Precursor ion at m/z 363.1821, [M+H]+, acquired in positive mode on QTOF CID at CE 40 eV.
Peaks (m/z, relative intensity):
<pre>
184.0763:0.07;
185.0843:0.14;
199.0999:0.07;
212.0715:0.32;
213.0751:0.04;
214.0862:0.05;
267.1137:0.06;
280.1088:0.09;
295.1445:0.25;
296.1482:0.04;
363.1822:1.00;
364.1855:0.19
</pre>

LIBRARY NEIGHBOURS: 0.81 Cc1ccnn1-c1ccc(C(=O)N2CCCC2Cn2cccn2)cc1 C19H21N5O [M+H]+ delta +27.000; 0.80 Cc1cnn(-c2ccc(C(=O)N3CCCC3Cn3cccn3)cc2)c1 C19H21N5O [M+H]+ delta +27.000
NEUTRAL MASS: 362.1743
CANDIDATE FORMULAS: C21H22N4O2 (+1.5 ppm), C18H32ClO3P (-8.1 ppm), C10H28Cl2N8O2 (+9.9 ppm); 68 CHNOPSFCl formulas within 10 ppm
FORMULA: C21H22N4O2
FRAGMENTS: 295.1445 C18H19N2O2+; 267.1137 C16H15N2O2+; 214.0862 C13H12NO2+; 212.0715 C13H10NO2+; 184.0763 C12H10NO+
GROUPS: amide, benzene ring, pyridine, piperidine, pyrazole
NAME: 4-{2-methyl-5-[2-(1H-pyrazol-4-yl)piperidine-1-carbonyl]phenoxy}pyridine
SMILES: Cc1ccc(C(=O)N2CCCCC2c2cn[nH]c2)cc1Oc1ccncc1
